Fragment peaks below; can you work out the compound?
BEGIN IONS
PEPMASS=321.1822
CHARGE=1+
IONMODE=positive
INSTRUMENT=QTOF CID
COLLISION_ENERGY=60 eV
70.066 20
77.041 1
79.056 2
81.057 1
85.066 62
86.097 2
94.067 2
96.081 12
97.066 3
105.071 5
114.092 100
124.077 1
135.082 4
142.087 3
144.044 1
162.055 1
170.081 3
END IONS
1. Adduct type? [M+H]+
2. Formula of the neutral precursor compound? C17H24N2O4
3. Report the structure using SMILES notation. c1ccc(OC)c(CCNC(=O)CN2CCCCC(O)C2=O)c1
